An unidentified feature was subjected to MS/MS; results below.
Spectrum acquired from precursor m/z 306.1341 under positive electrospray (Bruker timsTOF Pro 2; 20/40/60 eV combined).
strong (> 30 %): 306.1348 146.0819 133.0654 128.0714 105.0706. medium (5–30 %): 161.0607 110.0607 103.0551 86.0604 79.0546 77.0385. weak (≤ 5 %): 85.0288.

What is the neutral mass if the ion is [M+H]+? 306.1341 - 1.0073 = 305.1268 Da.
Entry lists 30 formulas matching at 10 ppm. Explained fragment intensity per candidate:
C9H19N7O3S -0.6 ppm, 100%
C16H19NO5 +1.6 ppm, 100%
C14H16FN5O2 -6.5 ppm, 100%
C9H16FN7O4 +6.7 ppm, 100%
Fragment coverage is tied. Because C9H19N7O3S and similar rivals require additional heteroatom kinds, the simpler C16H19NO5 is chosen (+1.6 ppm; RDBE 8).
Peak-by-peak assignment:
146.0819 C6H12NO3+, loss of C10H8O2
133.0654 C9H9O+, loss of C7H11NO4
128.0714 C6H10NO2+, loss of C10H10O3
105.0706 C8H9+, loss of C8H11NO5
86.0604 C4H8NO+, loss of C12H12O4
79.0546 C6H7+, loss of C10H13NO5
77.0385 C6H5+, loss of C10H15NO5; phenyl
Bond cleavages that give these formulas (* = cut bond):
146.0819 *N1CCOC(CC(=O)O)C1
133.0654 *C1COc2ccccc2C1
86.0604 *C1CN(*)CCO1
79.0546 *c1ccccc1*
Solution: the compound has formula C16H19NO5 and SMILES O=C(O)CC1CN(C(=O)C2COc3ccccc3C2)CCO1.
